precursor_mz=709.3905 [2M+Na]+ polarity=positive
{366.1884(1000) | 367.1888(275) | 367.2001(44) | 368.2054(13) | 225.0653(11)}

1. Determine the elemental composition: C18H25N5O2
2. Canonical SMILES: CC(C)C(NC(=O)CCCNC(=O)C1CC1)c1nnc2ccccn12
3. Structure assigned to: 4-(cyclopropylformamido)-N-(2-methyl-1-{[1,2,4]triazolo[4,3-a]pyridin-3-yl}propyl)butanamide
4. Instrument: Bruker timsTOF Pro 2
5. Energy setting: stepped 20/40/60 eV
6. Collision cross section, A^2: 263.2
